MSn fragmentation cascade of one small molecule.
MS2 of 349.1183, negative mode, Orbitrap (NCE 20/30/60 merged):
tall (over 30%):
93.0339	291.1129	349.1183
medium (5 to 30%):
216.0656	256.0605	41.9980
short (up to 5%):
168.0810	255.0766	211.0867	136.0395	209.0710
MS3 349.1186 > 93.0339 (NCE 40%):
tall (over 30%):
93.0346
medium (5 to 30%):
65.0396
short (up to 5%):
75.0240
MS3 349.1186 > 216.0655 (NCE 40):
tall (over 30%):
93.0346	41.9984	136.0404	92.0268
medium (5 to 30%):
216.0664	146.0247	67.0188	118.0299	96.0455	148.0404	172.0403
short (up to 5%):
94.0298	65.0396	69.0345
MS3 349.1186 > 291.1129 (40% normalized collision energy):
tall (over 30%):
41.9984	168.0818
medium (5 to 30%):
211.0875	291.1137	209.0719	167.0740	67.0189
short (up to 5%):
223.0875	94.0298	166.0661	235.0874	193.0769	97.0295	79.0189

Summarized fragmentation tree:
C20H17N2O4- -(C14H12N2O3)-> C6H5O-
C20H17N2O4- -(C2H2O2)-> C18H15N2O2-
Q: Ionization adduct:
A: [M-H]-
Q: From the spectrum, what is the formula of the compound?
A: C20H18N2O4
Q: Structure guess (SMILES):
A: O=C(COc1ccccc1)Nc1cccc(C(=O)NCc2ccco2)c1
